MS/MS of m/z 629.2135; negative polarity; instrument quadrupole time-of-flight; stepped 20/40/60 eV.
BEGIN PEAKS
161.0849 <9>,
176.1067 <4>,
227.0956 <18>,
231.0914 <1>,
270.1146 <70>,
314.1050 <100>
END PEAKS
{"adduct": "[2M-H]-", "formula": "C17H17NO5", "rdbe": "10", "smiles": "COc1ccc2c(c1)CCCCN2C(=O)c1cc(C(=O)O)co1"}
